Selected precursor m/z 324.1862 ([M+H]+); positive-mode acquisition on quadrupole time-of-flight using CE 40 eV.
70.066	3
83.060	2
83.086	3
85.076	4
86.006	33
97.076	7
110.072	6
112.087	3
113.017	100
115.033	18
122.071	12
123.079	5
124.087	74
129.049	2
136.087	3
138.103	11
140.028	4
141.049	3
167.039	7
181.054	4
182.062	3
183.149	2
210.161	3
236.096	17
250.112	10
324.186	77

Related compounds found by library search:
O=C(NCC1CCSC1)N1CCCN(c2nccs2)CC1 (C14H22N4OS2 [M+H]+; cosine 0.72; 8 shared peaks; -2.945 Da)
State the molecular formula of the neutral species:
C15H25N5OS
What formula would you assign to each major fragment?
250.112 C11H16N5S+, 236.096 C10H14N5S+, 97.076 C5H9N2+
Degree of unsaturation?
6
Inferred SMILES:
c12nc(C)cn1nc(N1CCN(CC(O)C(C)(C)C)CC1)s2
